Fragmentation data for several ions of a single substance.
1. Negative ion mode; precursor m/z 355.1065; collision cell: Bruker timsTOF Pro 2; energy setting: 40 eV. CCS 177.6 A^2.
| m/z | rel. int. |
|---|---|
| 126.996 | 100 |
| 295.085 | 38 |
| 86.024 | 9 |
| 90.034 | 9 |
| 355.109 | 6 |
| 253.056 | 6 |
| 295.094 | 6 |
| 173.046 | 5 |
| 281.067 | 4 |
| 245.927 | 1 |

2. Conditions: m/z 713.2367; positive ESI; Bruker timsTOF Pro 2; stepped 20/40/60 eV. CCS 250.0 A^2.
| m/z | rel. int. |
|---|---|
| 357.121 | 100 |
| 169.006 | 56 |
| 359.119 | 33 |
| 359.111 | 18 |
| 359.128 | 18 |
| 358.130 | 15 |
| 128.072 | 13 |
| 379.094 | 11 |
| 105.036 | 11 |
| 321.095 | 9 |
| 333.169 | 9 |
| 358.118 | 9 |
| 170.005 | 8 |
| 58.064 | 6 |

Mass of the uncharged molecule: 356.1138 from 355.1065 as [M-H]-; 356.1147 from 713.2367 as [2M+H]+.
formula	C16H21ClN2O5
fragments	from the [M-H]- precursor, 295.085 C14H16ClN2O3-, 126.996 C6H4ClO-, 86.024 C3H4NO2-
name	2-({[4-(2-chloro-6-methoxybenzoyl)morpholin-2-yl]methyl}(methyl)amino)acetic acid
smiles	c1(OC)cccc(Cl)c1C(=O)N1CCOC(CN(C)CC(=O)O)C1
